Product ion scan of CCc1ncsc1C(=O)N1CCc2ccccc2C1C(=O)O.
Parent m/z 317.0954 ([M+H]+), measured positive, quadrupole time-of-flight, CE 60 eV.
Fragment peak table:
strong (>30%): 132.0812 [C9H10N+] 117.0583 [C8H7N+] 112.0220 [C5H6NS+] 105.0703 [C8H9+]
medium (5-30%): 142.0660 [C10H8N+] 140.0170 [C6H6NOS+] 130.0656 [C9H8N+] 115.0547 [C9H7+] 114.0375 [C5H8NS+] 103.0548 [C8H7+] 99.0141 [C4H5NS+] 85.0111
weak (<5%): 84.9987 [C3H3NS+] 77.0390 [C6H5+]
CCS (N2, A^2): 174.0
